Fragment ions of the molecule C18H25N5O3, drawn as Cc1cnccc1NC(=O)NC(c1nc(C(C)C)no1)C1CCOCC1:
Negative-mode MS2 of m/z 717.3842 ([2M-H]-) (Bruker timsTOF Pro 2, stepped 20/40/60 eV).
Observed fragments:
107.062:38[C6H7N2-] 155.083:3[C7H11N2O2-] 181.064:22 181.067:4 250.119:4[C12H16N3O3-] 358.189:100[C18H24N5O3-]
Ion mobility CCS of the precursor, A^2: 261.7
